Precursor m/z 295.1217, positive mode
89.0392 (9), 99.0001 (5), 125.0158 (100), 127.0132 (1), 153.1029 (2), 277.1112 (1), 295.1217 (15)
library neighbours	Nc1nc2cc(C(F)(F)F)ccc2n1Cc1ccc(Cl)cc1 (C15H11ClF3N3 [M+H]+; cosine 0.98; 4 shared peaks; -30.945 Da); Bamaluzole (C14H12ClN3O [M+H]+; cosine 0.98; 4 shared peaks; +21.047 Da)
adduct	[M+H]+
neutral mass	294.1135
candidate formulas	C8H18F4N4OS (+2.3 ppm), C15H19ClN2O2 (+3.1 ppm), C11H17F3N4S (+6.2 ppm), C10H19ClF4N2O (+7.5 ppm); 32 CHNOPSFCl formulas within 10 ppm
formula	C15H19ClN2O2
smiles	Cc1cc(C)n(CC(O)COCc2ccc(Cl)cc2)n1
instrument	Bruker timsTOF Pro 2
collision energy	stepped 20/40/60 eV
ccs	166.5
